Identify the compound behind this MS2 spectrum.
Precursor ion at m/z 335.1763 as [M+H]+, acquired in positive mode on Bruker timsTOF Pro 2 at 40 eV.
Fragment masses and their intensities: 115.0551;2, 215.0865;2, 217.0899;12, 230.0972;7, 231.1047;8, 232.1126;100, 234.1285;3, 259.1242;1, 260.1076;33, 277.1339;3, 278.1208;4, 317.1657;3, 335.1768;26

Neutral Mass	334.1681
Precursor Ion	C21H23N2O2+
Fragments	317.1657 C21H21N2O+, 277.1339 C18H17N2O+, 260.1076 C18H14NO+, 232.1126 C17H14N+, 231.1047 C17H13N+, 230.0972 C17H12N+, 217.0899 C16H11N+
Neutral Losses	H2O (water) to 317.1657
Formula	C21H22N2O2
Rdbe	12
Groups	amide, alcohol, benzene ring, pyridine
Smiles	Cc1nc2ccccc2c(-c2ccccc2)c1CC(=O)NC(C)CO
